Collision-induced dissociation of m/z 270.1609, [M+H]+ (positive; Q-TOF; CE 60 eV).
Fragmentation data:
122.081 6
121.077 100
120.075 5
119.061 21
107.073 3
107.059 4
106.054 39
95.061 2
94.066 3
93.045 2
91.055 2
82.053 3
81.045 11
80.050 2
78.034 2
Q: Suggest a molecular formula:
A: C16H19N3O
Q: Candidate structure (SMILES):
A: Cc1ccc(N(C)C(=O)C2CCn3ccnc3C2)cc1
